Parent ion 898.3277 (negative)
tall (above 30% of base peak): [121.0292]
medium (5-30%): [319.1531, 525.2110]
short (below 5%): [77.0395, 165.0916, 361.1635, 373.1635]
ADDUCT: [M+HCOO]-
FORMULA: C47H51NO14
FRAGMENTS: 525.2110 C29H33O9-, 319.1531 C18H23O5-, 165.0916 C10H13O2-, 121.0292 C7H5O2-, 77.0395 C6H5-
INSTRUMENT: Orbitrap ID-X, MSn scans merged into one pseudo-MS2
COLLISION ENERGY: merged NCE 15/20/40/60
